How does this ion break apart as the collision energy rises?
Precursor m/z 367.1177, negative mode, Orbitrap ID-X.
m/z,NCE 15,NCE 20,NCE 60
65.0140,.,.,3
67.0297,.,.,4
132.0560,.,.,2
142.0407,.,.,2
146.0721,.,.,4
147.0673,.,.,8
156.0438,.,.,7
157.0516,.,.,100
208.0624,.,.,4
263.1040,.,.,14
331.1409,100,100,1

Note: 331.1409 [C17H15N8-] is the top peak at low CE, replaced by 157.0516 [C8H5N4-] once the energy is high.
1. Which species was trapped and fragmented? [M+Cl]-
2. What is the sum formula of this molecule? C17H16N8
3. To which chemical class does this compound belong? Benzimidazoles
4. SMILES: c1cc(Nc2cc(C3CC3)[nH]n2)nc(Nc2ccc3nc[nH]c3c2)n1
